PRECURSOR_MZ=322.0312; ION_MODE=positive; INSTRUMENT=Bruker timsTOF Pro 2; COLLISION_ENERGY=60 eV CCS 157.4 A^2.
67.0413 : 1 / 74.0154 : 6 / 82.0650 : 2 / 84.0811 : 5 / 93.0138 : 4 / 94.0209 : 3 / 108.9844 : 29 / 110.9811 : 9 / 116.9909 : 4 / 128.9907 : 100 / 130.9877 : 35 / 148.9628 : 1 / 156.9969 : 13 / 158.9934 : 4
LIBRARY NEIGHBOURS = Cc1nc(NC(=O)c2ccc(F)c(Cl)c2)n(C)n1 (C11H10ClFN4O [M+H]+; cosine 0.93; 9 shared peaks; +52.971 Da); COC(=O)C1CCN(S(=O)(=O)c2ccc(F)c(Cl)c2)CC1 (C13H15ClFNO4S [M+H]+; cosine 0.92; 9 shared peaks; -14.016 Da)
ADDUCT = [M+H]+
NEUTRAL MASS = 321.0238
FORMULA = C12H13ClFNO4S
SMILES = CC1CCC(C(=O)O)N1S(=O)(=O)c1cc(F)ccc1Cl
